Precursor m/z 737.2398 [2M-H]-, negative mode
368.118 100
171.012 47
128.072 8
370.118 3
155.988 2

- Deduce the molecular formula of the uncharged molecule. C17H23NO6S
- Assigned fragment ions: 368.118 C17H22NO6S-; 171.012 C7H7O3S-; 128.072 C6H10NO2-
- Enter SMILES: CS(=O)(=O)c1ccc(OCCCC(=O)N2CCCC(C(=O)O)C2)cc1
- Instrument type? Bruker timsTOF Pro 2
- Energy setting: stepped 20/40/60 eV
- CCS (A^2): 270.0
